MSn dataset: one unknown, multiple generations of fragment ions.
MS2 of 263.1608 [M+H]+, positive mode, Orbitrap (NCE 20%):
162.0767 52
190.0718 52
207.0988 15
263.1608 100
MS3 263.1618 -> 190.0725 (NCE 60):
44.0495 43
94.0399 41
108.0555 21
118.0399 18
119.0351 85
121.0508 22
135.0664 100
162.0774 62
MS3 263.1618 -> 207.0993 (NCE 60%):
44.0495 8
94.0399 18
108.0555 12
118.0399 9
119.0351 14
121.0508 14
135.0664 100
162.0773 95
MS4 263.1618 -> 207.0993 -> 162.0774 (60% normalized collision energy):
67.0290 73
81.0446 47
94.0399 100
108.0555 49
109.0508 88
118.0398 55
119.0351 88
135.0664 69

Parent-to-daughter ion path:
C12H19N6O+ -(C4H11N)-> C8H8N5O+
C12H19N6O+ -(C4H8)-> C8H11N6O+ -(CH3NO)-> C7H8N5+
- Which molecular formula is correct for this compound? C12H18N6O
- Translate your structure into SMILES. CC(Nc1ncnc2nc[nH]c12)C(=O)NC(C)(C)C
